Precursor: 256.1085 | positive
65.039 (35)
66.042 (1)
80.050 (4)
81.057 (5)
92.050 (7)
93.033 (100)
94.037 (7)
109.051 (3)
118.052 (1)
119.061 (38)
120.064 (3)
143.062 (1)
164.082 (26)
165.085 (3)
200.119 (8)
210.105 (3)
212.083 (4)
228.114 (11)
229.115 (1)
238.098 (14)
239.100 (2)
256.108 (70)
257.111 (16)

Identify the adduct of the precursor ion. [M+H-H2O]+
Formula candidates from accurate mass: C14H15N3O3 (+1.6 ppm), C11H22ClF2NS (-4.3 ppm), C8H17F2N3O5 (-6.7 ppm), C14H15F4N (-8.3 ppm); 25 CHNOPSFCl formulas within 10 ppm
Deduce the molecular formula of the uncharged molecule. C14H15N3O3
Fragmentation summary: 119.061 C7H7N2+, 93.033 C6H5O+, 65.039 C5H5+
Deduced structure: O=C(NC1CC2(C(=O)O)CC12)c1ccnc(C2CC2)n1
Instrument: Bruker timsTOF Pro 2
Energy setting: stepped 20/40/60 eV
CCS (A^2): 159.4
